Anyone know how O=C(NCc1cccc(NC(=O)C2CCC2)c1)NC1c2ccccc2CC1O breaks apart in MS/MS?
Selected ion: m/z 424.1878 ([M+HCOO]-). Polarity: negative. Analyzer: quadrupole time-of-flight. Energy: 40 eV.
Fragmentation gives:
130.0662:14 "C9H8N-"
147.0564:5 "C8H7N2O-"
148.0769:14 "C9H10NO-"
201.0665:2 "C11H9N2O2-"
201.1032:2 "C12H13N2O-"
203.1193:7 "C12H15N2O-"
229.0987:100 "C13H13N2O2-"
350.1862:3 "C21H24N3O2-"
360.1717:12 "C22H22N3O2-"
